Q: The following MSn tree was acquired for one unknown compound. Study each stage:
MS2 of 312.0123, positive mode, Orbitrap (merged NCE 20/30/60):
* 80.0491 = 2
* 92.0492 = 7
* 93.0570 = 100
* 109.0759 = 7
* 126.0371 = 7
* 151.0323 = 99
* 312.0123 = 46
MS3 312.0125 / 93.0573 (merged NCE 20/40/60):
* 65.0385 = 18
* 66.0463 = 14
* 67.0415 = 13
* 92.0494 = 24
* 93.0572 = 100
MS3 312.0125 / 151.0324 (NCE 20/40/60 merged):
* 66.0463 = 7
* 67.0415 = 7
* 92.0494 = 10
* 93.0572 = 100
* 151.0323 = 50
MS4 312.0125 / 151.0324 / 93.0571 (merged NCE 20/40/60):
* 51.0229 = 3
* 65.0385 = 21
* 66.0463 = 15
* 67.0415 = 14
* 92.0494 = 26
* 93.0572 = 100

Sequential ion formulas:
C13H12Cl2N3S+, minus C7H5Cl2N2S gives C6H7N+
C13H12Cl2N3S+, minus C6H5Cl2N gives C7H7N2S+, minus CNS gives C6H7N+
Q: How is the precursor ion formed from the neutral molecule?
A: [M+H]+
Q: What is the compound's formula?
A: C13H11Cl2N3S
Q: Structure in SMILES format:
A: SC(=NCc1cccnc1)Nc1ccc(Cl)c(Cl)c1
